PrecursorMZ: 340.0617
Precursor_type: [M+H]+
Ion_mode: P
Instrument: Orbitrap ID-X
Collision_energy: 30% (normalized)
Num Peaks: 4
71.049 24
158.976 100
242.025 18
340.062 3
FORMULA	C15H15Cl2N3O2
GROUPS	amide; benzene ring; pyrazole; aryl chloride
SMILES	O=C(Nc1cnn(Cc2ccc(Cl)c(Cl)c2)c1)C1CCCO1
